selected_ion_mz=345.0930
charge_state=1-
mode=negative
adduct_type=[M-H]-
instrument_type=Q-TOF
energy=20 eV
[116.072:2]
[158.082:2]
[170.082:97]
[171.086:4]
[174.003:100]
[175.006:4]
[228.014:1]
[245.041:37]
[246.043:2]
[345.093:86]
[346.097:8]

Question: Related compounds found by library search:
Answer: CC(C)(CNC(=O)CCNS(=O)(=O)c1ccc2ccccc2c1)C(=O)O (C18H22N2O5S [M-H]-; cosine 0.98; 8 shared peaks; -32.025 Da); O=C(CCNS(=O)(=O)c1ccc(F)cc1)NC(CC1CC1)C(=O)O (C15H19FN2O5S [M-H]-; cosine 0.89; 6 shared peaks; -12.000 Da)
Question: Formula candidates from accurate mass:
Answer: C19H20Cl2N2 (-0.2 ppm), C14H19FN2O5S (+1.2 ppm), C10H18N8O2S2 (+2.5 ppm), C14H26Cl2FO2P (-8.3 ppm), C8H17F3N8S2 (+9.6 ppm); 93 CHNOPSFCl formulas within 10 ppm
Question: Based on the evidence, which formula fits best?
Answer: C14H19FN2O5S
Question: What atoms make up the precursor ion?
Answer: C14H18FN2O5S-
Question: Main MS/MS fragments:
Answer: 245.041 C9H10FN2O3S-; 174.003 C6H5FNO2S-; 170.082 C8H12NO3-
Question: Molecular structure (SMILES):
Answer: CC(NC(=O)CCNS(=O)(=O)c1ccc(F)cc1)C(C)C(=O)O
